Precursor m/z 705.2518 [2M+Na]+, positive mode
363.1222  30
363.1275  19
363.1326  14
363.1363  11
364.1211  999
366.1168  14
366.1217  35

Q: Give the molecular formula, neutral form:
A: C17H19N5OS
Q: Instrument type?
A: Bruker timsTOF Pro 2
Q: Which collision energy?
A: 20 eV
Q: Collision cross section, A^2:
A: 251.4
